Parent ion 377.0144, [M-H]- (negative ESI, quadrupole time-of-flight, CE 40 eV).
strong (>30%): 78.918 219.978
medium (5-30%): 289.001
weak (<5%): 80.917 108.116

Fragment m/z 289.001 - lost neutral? C3H4O3. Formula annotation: C16H15BrN2O4. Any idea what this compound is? 4-(6-bromo-2-methylquinoline-4-carbonyl)morpholine-2-carboxylic acid. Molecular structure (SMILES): Cc1cc(C(=O)N2CCOC(C(=O)O)C2)c2cc(Br)ccc2n1.
